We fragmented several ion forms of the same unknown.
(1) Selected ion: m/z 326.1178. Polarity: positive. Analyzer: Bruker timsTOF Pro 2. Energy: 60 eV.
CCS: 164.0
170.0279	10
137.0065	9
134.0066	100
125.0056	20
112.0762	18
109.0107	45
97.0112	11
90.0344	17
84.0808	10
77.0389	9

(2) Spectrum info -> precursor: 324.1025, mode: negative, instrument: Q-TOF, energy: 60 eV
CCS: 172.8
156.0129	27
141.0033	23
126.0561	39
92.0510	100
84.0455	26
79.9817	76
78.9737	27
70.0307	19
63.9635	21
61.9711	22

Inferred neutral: 325.1105 from 326.1178 as [M+H]+, 325.1098 from 324.1025 as [M-H]-
Formula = C14H19N3O4S
Fragments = from the [M+H]+ precursor, 125.0056 C6H5OS+, 112.0762 C6H10NO+, 109.0107 C6H5S+, 97.0112 C5H5S+, 84.0808 C5H10N+
Smiles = CC1(C(=O)NCc2ccccc2S(N)(=O)=O)CCC(=O)NC1
Name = 3-methyl-6-oxo-N-[(2-sulfamoylphenyl)methyl]piperidine-3-carboxamide
